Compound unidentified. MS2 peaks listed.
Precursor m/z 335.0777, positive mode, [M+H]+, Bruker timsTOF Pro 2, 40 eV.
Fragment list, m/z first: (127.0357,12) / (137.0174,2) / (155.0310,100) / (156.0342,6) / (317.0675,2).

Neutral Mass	334.0700
Precursor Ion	C15H13F2N4OS+
Fragments	155.0310 C8H5F2O+; 127.0357 C7H5F2+
Formula	C15H12F2N4OS
Rdbe	11
Groups	amide; benzene ring; pyrazole; thiazole; aryl fluoride
Smiles	Cc1cc(F)c(C(=O)Nc2nc(-c3cnn(C)c3)cs2)cc1F
